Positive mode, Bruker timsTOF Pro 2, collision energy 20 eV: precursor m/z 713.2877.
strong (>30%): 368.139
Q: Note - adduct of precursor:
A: [2M+Na]+
Q: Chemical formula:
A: C18H20FN3O3
Q: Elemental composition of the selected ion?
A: C36H40F2N6NaO6+
